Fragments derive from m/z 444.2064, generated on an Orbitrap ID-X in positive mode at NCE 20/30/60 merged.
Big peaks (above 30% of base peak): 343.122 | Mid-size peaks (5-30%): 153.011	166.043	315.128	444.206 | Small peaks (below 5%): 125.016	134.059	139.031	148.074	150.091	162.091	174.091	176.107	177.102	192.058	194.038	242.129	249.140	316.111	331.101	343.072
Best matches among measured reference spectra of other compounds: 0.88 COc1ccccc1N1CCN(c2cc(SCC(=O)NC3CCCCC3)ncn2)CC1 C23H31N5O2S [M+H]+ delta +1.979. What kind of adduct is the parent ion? [M+H]+. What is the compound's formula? C22H29N5O3S. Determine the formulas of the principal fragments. 343.122 C17H19N4O2S+, 315.128 C16H19N4OS+, 194.038 C8H8N3OS+, 166.043 C7H8N3S+, 153.011 C6H5N2OS+. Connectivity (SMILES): COc1cccc(N2CCN(c3cc(SCC(=O)NCC4CCCO4)ncn3)CC2)c1. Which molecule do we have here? 2-({6-[4-(3-METHOXYPHENYL)PIPERAZIN-1-YL]PYRIMIDIN-4-YL}SULFANYL)-N-[(OXOLAN-2-YL)METHYL]ACETAMIDE.
